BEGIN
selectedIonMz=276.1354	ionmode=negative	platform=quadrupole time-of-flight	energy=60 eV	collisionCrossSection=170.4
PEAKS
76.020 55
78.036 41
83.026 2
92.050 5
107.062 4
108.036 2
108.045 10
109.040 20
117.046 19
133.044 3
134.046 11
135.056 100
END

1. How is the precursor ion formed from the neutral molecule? [M-H]-
2. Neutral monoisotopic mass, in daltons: 277.1426
3. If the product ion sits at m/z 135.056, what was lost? C7H11NO2
4. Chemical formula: C14H19N3O3
5. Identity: N5-(4,4-dimethyloxolan-3-yl)-N2-methylpyridine-2,5-dicarboxamide
6. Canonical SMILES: CNC(=O)c1ccc(C(=O)NC2COCC2(C)C)cn1
